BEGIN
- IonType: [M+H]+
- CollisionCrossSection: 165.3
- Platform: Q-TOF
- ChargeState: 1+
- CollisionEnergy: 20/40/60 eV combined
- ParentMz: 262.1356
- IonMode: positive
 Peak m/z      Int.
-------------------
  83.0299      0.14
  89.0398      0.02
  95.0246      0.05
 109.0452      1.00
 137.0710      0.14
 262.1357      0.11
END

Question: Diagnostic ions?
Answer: 109.0452 = fluorobenzyl
Question: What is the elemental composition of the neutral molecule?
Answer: C14H16FN3O
Question: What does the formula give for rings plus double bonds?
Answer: 8
Question: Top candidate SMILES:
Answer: CC(C)n1cc(C(=O)NCc2ccc(F)cc2)cn1
